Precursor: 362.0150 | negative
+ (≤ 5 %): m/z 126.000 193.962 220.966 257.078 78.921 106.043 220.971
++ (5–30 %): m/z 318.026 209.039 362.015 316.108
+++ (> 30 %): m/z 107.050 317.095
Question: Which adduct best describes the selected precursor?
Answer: [M-H]-
Question: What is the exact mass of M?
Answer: 363.0219
Question: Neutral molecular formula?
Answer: C15H14BrN3O3
Question: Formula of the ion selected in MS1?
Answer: C15H13BrN3O3-
Question: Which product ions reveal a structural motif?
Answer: 78.921 = bromide
Question: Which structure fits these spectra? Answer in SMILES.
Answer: O=C(O)C1CCN(C(=O)c2cnn(-c3cccc(Br)c3)c2)C1
Question: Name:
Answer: 1-[1-(3-bromophenyl)-1H-pyrazole-4-carbonyl]pyrrolidine-3-carboxylic acid
Question: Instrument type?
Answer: Bruker timsTOF Pro 2
Question: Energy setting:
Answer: stepped 20/40/60 eV
Question: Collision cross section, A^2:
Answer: 184.6
